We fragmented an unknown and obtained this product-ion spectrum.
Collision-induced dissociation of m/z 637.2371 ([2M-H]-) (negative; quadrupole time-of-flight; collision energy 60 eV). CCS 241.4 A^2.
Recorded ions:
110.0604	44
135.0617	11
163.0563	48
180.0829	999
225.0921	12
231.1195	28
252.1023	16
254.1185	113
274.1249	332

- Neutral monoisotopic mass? 319.1220
- Precursor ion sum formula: C34H35F2N2O8-
- Predicted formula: C17H18FNO4
- Substructures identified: carboxylic acid; amide; benzene ring; furan; aryl fluoride
- Putative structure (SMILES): Cc1cc(CNC(=O)C(C)Cc2cccc(F)c2)oc1C(=O)O
